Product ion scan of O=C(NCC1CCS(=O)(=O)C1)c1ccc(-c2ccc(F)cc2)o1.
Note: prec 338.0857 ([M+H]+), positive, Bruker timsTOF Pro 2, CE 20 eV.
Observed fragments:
strong (>30%): 189.035 [C11H6FO2+]
medium (5-30%): 338.086 [C16H17FNO4S+] 163.056 [C10H8FO+] 176.037 [C6H10NO3S+]
weak (<5%): 133.032 [C5H9O2S+]
Ion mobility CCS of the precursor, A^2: 179.0
